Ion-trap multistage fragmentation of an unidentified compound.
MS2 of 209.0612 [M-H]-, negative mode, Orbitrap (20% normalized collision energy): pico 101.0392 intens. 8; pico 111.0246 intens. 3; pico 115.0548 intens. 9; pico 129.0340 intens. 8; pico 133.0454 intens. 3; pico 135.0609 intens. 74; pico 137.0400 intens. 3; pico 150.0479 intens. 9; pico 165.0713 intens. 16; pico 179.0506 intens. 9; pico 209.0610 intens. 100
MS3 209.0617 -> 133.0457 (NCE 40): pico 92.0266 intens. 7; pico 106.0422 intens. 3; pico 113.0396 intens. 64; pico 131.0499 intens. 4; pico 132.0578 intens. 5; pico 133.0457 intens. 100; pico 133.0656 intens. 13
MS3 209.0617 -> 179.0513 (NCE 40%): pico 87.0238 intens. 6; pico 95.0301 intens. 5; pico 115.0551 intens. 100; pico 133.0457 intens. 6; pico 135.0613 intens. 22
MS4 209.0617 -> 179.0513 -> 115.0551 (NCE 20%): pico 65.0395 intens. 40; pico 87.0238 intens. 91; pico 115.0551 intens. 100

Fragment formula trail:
C11H10FO3- -(C2H4O3)-> C9H6F-
C11H10FO3- -(CH2O)-> C10H8FO2- -(CHFO2)-> C9H7-
{"formula": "C11H11FO3", "smiles": "COc1cc(C2CC2C(=O)O)ccc1F"}
